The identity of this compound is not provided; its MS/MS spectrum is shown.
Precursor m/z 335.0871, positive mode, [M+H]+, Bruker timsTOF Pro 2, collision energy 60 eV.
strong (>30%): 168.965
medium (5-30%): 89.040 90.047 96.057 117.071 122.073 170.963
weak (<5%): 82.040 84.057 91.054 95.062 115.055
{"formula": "C15H19BrN4", "groups": "secondary amine; benzene ring; aryl bromide", "name": "N-[1-(4-bromophenyl)propan-2-yl]-5H,6H,7H,8H-[1,2,4]triazolo[1,5-a]pyridin-6-amine", "smiles": "CC(Cc1ccc(Br)cc1)NC1CCc2ncnn2C1"}
